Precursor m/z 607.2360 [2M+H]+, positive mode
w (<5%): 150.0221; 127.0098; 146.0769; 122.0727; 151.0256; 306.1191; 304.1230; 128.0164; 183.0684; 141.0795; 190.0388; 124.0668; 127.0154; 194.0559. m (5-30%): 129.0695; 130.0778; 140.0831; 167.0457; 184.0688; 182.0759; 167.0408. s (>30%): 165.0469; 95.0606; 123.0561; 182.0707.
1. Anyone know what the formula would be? C16H18ClN3O
2. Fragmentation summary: 165.0469 C10H10Cl+, 123.0561 C6H7N2O+, 95.0606 C5H7N2+
3. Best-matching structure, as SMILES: c1(C)cc(CC(=O)NCC2(c3ccccc3Cl)CC2)n[nH]1
4. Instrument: Bruker timsTOF Pro 2
5. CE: 60 eV
6. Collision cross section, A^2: 236.0
